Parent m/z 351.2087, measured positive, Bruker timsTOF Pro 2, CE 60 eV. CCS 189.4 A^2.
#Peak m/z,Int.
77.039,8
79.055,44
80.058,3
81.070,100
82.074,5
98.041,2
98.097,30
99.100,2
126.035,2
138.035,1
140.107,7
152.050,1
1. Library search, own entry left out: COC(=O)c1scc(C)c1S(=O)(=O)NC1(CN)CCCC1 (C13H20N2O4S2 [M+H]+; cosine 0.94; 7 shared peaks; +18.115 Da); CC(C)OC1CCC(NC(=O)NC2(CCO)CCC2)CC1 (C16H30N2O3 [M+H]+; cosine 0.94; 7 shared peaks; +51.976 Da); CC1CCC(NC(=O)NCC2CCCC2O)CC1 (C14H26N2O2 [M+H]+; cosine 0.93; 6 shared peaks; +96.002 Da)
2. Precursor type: [M+H]+
3. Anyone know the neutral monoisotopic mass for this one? 350.2006
4. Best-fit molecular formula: C19H27FN2O3
5. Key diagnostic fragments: 77.039 = phenyl
6. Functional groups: amide; aniline nitrogen; benzene ring; aryl fluoride
7. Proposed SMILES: C1(COc2ccc(F)cc2NC2CCC(NC(C)=O)CC2)CCCO1
8. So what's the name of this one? N-[4-({5-fluoro-2-[(oxolan-2-yl)methoxy]phenyl}amino)cyclohexyl]acetamide
